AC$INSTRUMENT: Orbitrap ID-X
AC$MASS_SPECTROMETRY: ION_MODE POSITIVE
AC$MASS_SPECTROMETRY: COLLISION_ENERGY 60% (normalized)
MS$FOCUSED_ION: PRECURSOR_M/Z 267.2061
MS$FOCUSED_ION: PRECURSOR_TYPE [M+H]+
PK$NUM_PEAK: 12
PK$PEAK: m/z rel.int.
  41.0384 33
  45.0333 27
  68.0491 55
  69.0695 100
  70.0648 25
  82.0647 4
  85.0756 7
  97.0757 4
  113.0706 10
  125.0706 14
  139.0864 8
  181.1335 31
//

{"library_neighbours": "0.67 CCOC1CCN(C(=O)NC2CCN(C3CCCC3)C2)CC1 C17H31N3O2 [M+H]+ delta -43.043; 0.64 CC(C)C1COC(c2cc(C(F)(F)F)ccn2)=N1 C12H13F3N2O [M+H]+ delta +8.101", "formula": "C15H26N2O2", "fragments": "181.1335 C10H17N2O+, 69.0695 C5H9+, 68.0491 C4H6N+, 45.0333 C2H5O+, 41.0384 C3H5+", "smiles": "CC(C)C1COC(C(C)(C)C2=NC(C(C)C)CO2)=N1"}
